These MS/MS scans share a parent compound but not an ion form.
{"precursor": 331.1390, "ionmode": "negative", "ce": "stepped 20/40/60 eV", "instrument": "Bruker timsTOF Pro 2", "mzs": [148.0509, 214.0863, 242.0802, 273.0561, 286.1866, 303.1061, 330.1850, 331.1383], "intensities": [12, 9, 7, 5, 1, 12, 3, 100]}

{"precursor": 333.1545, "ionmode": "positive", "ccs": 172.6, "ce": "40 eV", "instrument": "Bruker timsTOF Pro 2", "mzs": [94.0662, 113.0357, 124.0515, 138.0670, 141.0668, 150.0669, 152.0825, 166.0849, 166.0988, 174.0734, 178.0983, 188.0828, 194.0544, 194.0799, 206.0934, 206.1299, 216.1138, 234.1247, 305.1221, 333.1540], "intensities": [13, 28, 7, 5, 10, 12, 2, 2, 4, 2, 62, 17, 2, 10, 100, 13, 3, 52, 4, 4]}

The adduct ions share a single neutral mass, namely 332.1463 from 331.1390 as [M-H]-, 332.1472 from 333.1545 as [M+H]+.
- Assigned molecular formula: C14H19F3N4O2
- Exercise: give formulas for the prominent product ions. from the [M+H]+ precursor, 305.1221 C12H16F3N4O2+, 234.1247 C12H16N3O2+, 206.0934 C10H12N3O2+, 194.0799 C8H11F3NO+
- Connectivity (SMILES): C1C(C(=O)NCC(F)(F)F)CCCN1c1ccc(OCC)nn1
